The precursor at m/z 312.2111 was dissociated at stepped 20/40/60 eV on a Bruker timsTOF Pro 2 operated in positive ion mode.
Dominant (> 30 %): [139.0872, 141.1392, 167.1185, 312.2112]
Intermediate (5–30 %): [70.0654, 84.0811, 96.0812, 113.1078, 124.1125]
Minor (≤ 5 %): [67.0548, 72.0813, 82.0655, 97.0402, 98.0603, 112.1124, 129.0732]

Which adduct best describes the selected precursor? [M+H]+. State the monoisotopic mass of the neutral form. 311.2031. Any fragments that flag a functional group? 70.0654 = pyrrolinium (proline/pyrrolidine immonium). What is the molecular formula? C16H29N3OS. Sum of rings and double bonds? 4. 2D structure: CCSC1CCC(NC(=O)N2CCC(N3CCCC3)C2)C1. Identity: N-[3-(ethylsulfanyl)cyclopentyl]-[1,3'-bipyrrolidine]-1'-carboxamide.
